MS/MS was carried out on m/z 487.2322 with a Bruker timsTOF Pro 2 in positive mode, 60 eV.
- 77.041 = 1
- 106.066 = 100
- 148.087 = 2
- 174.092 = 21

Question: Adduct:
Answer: [2M+H]+
Question: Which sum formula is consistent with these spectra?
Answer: C12H13N5O
Question: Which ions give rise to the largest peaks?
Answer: 174.092 C11H12NO+, 106.066 C7H8N+
Question: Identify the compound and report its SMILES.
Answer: O=C(Nc1ccc(Cc2nnn[nH]2)cc1)C1CC1
